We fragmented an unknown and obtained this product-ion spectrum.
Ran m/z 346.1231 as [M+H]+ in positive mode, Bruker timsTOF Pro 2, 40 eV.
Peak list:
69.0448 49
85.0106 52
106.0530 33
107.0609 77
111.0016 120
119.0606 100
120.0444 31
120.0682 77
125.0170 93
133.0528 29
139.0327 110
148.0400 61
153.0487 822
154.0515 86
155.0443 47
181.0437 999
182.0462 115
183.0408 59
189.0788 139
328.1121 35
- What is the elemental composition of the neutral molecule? C17H19N3O3S
- Structure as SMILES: C1COc2ccc(NC(=O)CSc3nccn3C3CC3)cc2OC1
